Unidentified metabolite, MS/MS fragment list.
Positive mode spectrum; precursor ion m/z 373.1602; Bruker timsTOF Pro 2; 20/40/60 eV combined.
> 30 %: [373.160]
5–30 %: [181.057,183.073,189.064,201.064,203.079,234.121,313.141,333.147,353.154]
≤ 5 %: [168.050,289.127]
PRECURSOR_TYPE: [M+H]+
Molecular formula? C15H19F3N6O2
Structure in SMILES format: Cc1nc(CNC(=O)N(C)CC2CCc3nc(C(F)(F)F)cn3C2)no1
